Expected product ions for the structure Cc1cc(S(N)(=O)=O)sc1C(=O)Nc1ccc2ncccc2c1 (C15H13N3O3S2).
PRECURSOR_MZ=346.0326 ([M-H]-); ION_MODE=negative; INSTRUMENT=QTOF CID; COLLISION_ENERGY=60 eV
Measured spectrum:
**+++ > 30 %** 70.9958; 77.9648; 79.9810; 103.9811
**++ 5–30 %** 78.0344; 111.0136; 175.9833
**+ ≤ 5 %** 63.9649; 111.9995; 113.0096
CCS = 180.7
